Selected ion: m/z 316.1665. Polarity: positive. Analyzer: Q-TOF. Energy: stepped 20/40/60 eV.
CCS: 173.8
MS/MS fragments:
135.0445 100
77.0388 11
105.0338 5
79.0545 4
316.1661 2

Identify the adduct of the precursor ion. [M+H]+. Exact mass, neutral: 315.1583. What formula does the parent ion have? C17H22N3O3+. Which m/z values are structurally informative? 135.0445 = methylenedioxybenzyl or methoxybenzoyl; 77.0388 = phenyl. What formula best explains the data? C17H21N3O3. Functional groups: amide; benzene ring; pyrazole. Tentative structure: CCN(Cc1ccc2c(c1)OCO2)C(=O)Cn1nc(C)cc1C.
